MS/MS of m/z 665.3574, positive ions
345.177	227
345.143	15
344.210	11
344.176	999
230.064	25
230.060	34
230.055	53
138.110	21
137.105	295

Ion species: [2M+Na]+
Neutral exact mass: 321.1853
Chemical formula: C17H24FN3O2
Proposed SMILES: CN1CCCN(C(=O)NC2CCCOc3ccc(F)cc32)CC1
Instrument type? Bruker timsTOF Pro 2
Which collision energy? stepped 20/40/60 eV
CCS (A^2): 247.6
